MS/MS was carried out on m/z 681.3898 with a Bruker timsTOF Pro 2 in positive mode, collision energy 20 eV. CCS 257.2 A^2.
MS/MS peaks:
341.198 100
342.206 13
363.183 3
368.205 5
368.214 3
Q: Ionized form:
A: [2M+H]+
Q: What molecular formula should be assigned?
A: C19H24N4O2
